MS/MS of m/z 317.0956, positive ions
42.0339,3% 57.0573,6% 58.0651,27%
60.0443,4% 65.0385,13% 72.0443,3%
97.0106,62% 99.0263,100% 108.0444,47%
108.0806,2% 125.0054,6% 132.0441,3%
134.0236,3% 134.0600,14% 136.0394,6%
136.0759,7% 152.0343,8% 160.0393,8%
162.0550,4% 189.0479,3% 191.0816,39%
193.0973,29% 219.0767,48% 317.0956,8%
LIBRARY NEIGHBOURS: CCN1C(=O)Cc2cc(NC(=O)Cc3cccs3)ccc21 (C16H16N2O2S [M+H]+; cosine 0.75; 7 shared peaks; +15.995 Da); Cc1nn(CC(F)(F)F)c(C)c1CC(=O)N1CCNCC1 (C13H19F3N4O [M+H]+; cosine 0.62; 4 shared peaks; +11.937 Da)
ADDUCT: [M+H]+
NEUTRAL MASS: 316.0882
FORMULA: C16H16N2O3S
PRECURSOR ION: C16H17N2O3S+
RDBE: 10
SMILES: C1CN(C)C(=O)c2cc(NC(=O)Cc3cccs3)ccc2O1
INSTRUMENT: Orbitrap ID-X
COLLISION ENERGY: 45% (normalized)
